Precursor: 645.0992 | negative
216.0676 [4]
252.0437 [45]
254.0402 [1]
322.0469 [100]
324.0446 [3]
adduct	[2M-H]-
formula	C13H13ClF3NO3
fragments	252.0437 C12H11ClNO3-
smiles	O=C(c1cc(O)ccc1Cl)N1CCCC(O)(C(F)(F)F)C1
instrument	Bruker timsTOF Pro 2
collision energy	40 eV
ccs	231.6
